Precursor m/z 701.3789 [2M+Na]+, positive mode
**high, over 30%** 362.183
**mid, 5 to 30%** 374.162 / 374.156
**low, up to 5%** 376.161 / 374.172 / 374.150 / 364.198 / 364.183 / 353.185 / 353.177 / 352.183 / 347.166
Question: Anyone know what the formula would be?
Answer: C20H25N3O2
Question: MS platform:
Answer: Bruker timsTOF Pro 2
Question: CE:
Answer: 20 eV
Question: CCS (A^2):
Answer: 259.1
